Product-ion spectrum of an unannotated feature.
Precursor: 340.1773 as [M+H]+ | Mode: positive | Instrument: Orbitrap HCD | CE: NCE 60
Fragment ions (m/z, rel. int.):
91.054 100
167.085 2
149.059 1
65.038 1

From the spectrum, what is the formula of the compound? C18H21N5O2
Canonical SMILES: CCOc1cc(CNc2nnnn2C)ccc1OCc1ccccc1
